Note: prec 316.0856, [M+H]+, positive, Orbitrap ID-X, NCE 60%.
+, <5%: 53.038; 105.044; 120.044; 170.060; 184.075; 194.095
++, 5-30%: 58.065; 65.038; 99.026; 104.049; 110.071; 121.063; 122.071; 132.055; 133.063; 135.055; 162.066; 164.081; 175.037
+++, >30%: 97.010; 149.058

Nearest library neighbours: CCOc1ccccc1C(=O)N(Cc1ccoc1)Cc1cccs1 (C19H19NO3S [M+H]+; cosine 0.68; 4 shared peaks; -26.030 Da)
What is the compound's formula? C14H13N5O2S
Fragment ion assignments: 120.044 C7H6NO+; 104.049 C7H6N+; 99.026 C5H7S+; 97.010 C5H5S+
2D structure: COc1cc(NC(=O)Cc2cccs2)cc(-n2cnnn2)c1
